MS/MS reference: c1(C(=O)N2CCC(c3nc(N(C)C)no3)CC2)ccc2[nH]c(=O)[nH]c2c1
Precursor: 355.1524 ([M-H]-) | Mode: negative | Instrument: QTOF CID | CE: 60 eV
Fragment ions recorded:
132.0331(100), 214.0615(51), 242.0938(45), 200.0459(35), 201.0540(24), 188.0462(20), 150.0664(20), 146.0481(18)
CCS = 199.9
